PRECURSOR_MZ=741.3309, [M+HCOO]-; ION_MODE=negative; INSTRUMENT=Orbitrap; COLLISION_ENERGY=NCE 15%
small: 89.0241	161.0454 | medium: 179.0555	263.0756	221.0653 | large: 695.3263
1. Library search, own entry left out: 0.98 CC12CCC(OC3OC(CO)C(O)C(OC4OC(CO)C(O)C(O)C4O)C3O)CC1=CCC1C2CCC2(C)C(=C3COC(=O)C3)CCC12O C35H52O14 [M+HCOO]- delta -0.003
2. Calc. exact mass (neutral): 696.3357
3. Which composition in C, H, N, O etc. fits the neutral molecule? C35H52O14
4. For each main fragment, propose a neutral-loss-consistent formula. 695.3263 C35H51O14-, 263.0756 C10H15O8-, 221.0653 C8H13O7-, 179.0555 C6H11O6-, 161.0454 C6H9O5-, 89.0241 C3H5O3-
5. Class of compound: Lipids and lipid-like molecules > Steroids and steroid derivatives > Steroidal glycosides
6. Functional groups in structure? lactone, alcohol, glycoside, steroid-type tetracycle
7. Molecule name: Xysmalorin
8. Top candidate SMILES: CC12CCC(OC3OC(CO)C(O)C(O)C3OC3OC(CO)C(O)C(O)C3O)CC1=CCC1C2CCC2(C)C(C3=CC(=O)OC3)CCC12O
9. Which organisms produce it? Xysmalobium undulatum
